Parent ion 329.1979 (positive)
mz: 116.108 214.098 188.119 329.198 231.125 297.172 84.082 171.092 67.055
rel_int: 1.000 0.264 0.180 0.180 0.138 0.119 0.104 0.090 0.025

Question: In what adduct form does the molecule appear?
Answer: [M+H]+
Question: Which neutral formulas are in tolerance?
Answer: C18H24N4O2 (+2.1 ppm), C10H28N6O4S (+4.1 ppm), C12H29ClN4O4 (+8.8 ppm), C15H25F5N2 (-9.6 ppm); 29 CHNOPSFCl formulas within 10 ppm
Question: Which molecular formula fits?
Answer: C18H24N4O2
Question: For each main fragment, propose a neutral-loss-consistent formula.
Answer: 214.098 C12H12N3O+; 188.119 C11H14N3+; 116.108 C6H14NO+
Question: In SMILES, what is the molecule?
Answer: C(Cc1ccc(-n2cccn2)cc1)NC(=O)NC1CCC(OC)C1
Question: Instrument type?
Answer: Bruker timsTOF Pro 2
Question: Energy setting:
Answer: 20 eV
Question: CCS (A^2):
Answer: 173.2
